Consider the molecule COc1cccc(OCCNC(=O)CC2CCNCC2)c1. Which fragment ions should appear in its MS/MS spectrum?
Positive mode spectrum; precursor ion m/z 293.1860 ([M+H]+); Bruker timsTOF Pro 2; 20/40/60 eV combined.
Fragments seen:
moz 80.0499 i 5 label C5H6N+, moz 82.0656 i 74 label C5H8N+, moz 83.0497 i 8 label C5H7O+, moz 126.0918 i 100 label C7H12NO+
moz 169.1342 i 6 label C9H17N2O+, moz 293.1864 i 48 label C16H25N2O3+
